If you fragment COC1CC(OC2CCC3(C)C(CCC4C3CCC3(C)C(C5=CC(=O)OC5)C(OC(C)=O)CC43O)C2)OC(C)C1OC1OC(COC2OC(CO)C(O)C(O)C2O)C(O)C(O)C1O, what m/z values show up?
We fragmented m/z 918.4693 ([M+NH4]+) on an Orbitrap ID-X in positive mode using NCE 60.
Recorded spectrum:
- major: 67.0540 69.0332 [C4H5O+] 85.0280 [C4H5O2+] 95.0488 97.0281 [C5H5O2+]
- moderate: 61.0282 [C2H5O2+] 71.0488 [C4H7O+] 81.0332 [C5H5O+] 97.0645 109.0279 113.0595 127.0386 [C6H7O3+]
